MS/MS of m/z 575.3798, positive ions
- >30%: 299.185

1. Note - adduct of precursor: [2M+Na]+
2. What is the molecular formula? C15H24N4O
3. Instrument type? Bruker timsTOF Pro 2
4. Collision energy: stepped 20/40/60 eV
5. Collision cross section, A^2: 242.0
